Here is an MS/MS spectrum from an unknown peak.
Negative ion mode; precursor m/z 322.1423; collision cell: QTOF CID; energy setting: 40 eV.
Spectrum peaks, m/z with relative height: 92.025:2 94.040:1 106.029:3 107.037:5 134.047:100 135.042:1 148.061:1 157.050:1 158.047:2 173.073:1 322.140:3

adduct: [M-H]-
formula: C16H17N7O
smiles: CN1C(=O)CC(CNc2nccn3cnnc23)C1c1ccncc1
